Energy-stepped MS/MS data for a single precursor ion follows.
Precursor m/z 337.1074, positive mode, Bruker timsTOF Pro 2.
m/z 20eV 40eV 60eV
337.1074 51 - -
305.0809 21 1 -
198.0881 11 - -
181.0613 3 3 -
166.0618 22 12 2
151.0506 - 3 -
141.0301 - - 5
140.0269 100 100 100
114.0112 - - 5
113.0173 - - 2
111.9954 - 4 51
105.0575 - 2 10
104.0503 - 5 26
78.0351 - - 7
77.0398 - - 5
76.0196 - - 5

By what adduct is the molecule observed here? [M+H]+. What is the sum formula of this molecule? C15H17ClN4O3. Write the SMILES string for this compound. COCCn1nc(C(=O)NC(C)c2ccc(Cl)cn2)ccc1=O.
